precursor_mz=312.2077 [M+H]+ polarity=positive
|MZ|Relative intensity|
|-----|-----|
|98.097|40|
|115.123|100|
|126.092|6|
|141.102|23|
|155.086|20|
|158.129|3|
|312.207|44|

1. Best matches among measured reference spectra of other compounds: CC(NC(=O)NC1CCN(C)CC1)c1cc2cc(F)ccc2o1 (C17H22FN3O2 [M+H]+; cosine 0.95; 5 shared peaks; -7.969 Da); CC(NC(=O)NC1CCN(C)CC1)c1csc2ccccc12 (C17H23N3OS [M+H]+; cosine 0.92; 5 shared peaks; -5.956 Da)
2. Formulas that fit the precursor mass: C19H25N3O (+2.1 ppm), C9H23F2N9O (+3.4 ppm), C18H30ClNO (-3.8 ppm), C14H31FNO3P (-6.9 ppm); 16 CHNOPSFCl formulas within 10 ppm
3. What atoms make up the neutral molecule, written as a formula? C19H25N3O
4. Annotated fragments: 141.102 C7H13N2O+; 115.123 C6H15N2+; 98.097 C6H12N+
5. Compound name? 3-(1-methylpiperidin-3-yl)-1-[1-(naphthalen-1-yl)ethyl]urea
6. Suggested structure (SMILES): CC(NC(=O)NC1CCCN(C)C1)c1cccc2ccccc12
7. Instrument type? Bruker timsTOF Pro 2
8. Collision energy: 20 eV
9. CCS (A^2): 178.4
